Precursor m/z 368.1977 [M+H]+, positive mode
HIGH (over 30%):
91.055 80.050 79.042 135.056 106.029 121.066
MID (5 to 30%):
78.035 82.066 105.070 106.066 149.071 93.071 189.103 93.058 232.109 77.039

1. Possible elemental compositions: C21H25N3O3 (+2.3 ppm), C9H25F4N9S (+3.9 ppm), C19H22FN7 (-4.5 ppm); 46 CHNOPSFCl formulas within 10 ppm
2. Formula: C21H25N3O3
3. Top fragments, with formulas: 91.055 C7H7+; 80.050 C5H6N+; 79.042 C5H5N+
4. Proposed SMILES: N1(C(=O)c2ccncc2)CCC(NC(=O)CCc2ccccc2OC)CC1
5. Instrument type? Bruker timsTOF Pro 2
6. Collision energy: 60 eV
7. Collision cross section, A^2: 192.3
